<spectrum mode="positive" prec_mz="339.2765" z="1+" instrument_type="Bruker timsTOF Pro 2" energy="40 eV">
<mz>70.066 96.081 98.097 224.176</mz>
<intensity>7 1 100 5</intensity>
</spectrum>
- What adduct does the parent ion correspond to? [M+H]+
- Monoisotopic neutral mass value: 338.2682
- State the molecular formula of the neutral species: C18H34N4O2
- Assign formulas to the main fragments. 224.176 C12H22N3O+, 98.097 C6H12N+, 70.066 C4H8N+
- Identify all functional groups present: tertiary amine; urea; piperidine
- What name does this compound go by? 2-methyl-N-{1'-methyl-[1,4'-bipiperidin]-4-yl}-1,4-oxazepane-4-carboxamide
- Structure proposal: O1CCCN(C(=O)NC2CCN(C3CCN(C)CC3)CC2)CC1C
